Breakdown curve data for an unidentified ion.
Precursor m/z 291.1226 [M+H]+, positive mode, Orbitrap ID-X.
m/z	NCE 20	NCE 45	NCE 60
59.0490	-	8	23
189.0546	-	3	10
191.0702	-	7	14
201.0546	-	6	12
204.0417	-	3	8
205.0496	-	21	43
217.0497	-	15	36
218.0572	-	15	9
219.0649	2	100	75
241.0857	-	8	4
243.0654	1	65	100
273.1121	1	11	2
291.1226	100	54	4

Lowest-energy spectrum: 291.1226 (C16H19O5+) on top. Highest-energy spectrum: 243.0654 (C14H11O4+) on top.
Q: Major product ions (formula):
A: 273.1121 C16H17O4+, 243.0654 C14H11O4+, 219.0649 C12H11O4+, 218.0572 C12H10O4+, 217.0497 C12H9O4+, 205.0496 C11H9O4+, 201.0546 C12H9O3+, 191.0702 C11H11O3+
Q: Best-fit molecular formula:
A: C16H18O5
Q: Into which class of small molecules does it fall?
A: Organoheterocyclic compounds / Benzopyrans
Q: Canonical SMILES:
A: COc1c2c(cc3oc(C)cc(=O)c13)OC(C(C)(C)O)C2
Q: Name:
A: 5-O-Methylvisamminol
